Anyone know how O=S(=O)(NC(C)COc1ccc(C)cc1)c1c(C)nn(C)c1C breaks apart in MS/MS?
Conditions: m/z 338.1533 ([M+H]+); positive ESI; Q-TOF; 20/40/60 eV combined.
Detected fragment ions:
mz;Abund
109.077;14
110.084;9
111.092;16
125.071;8
149.097;4
164.107;4
173.039;100
175.035;6
188.049;6
230.096;4
281.095;5
338.154;24
CCS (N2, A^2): 171.1
